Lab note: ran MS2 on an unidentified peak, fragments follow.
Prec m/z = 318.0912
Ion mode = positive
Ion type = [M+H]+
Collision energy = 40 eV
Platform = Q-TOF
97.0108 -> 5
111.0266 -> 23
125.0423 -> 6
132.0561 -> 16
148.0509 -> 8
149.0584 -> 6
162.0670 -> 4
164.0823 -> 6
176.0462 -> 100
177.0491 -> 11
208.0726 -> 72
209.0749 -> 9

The [M+H]+ assignment implies a neutral mass of 318.0912 - 1.0073 = 317.0839 Da.
Accurate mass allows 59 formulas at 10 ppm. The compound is C15H15N3O3S (+1.6 ppm, 10 rings plus double bonds).
Interpretation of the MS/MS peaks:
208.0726 C9H10N3O3+, loss of C6H6S
176.0462 C8H6N3O2+, loss of C7H10OS
148.0509 C7H6N3O+, loss of C8H10O2S
132.0561 C7H6N3+, loss of C8H10O3S
111.0266 C6H7S+, loss of C9H9N3O3
Fragment-to-structure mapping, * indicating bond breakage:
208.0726 *OC(=O)c1cnc2c(cnn2C)c1OC
132.0561 *c1cnc2c(cnn2C)c1*
111.0266 *CCc1ccsc1
So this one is 2-(thiophen-3-yl)ethyl 4-methoxy-1-methyl-1H-pyrazolo[3,4-b]pyridine-5-carboxylate, C15H15N3O3S, with SMILES COc1c(C(=O)OCCc2ccsc2)cnc2c1cnn2C.
